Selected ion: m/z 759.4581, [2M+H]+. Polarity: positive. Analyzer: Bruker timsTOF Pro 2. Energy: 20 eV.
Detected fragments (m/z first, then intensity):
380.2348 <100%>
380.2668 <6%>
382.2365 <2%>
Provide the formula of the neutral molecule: C23H29N3O2
